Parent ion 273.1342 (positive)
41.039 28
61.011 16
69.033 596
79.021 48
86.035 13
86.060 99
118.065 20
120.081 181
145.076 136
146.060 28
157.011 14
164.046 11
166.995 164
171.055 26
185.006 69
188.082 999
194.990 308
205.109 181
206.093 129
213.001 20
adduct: [M+H]+
formula: C14H16N4O2
precursor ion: C14H17N4O2+
fragments: 205.109 C10H13N4O+, 188.082 C10H10N3O+, 120.081 C8H10N+, 86.060 C4H8NO+, 69.033 C4H5O+
groups: amide; benzene ring
smiles: O=C(NC(Cc1ccccc1)c1n[nH]c(=O)[nH]1)C1CC1
instrument: Orbitrap ID-X
collision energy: NCE 30%
